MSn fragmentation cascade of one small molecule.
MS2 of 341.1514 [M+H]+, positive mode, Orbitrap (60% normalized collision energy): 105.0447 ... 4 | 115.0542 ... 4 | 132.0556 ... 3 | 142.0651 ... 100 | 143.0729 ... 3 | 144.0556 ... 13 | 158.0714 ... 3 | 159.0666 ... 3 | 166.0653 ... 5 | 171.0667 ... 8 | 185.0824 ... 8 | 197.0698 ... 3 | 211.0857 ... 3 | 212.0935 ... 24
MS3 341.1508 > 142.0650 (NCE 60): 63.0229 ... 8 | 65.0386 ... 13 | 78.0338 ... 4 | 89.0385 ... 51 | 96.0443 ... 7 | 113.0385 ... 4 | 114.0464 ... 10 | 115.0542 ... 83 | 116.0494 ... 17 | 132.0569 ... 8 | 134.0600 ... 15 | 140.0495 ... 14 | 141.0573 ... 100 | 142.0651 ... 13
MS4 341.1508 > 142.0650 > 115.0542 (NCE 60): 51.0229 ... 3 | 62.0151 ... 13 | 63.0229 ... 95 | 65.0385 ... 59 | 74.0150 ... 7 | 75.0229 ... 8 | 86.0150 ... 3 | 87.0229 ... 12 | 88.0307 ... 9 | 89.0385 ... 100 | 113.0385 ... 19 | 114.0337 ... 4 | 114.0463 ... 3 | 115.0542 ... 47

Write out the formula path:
C20H17N6+ -(C10H9N5)-> C10H8N+ -(CHN)-> C9H7+
Formula	C20H16N6
Name	NVP-BVU972
Smiles	Cn1cc(-c2ccc3ncc(Cc4ccc5ncccc5c4)n3n2)cn1
